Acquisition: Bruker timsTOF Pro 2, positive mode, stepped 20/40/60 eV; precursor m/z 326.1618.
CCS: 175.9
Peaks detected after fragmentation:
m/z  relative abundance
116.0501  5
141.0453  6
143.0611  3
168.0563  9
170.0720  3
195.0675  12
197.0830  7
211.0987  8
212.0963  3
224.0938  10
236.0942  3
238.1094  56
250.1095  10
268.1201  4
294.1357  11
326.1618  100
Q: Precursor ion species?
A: [M+H]+
Q: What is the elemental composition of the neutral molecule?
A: C17H19N5O2
Q: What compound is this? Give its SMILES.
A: COCC1CN(c2ncnc3c2ncn3-c2ccccc2)CCO1
